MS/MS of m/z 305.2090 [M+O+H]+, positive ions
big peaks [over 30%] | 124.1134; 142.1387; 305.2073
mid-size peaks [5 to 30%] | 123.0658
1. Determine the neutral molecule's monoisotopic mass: 288.2062
2. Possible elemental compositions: C15H24N6 (+2.0 ppm), C12H25FN6O (-2.0 ppm), C19H28O2 (-7.4 ppm); 7 CHNOPSFCl formulas within 10 ppm
3. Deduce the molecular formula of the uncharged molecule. C15H24N6
4. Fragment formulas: 124.1134 C8H14N+
5. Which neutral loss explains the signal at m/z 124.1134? C7H11N5O
6. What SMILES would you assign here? CCCN1CCC(Nc2cc(CC)nc3ncnn23)CC1
7. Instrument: Bruker timsTOF Pro 2
8. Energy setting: stepped 20/40 eV
9. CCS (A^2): 176.1
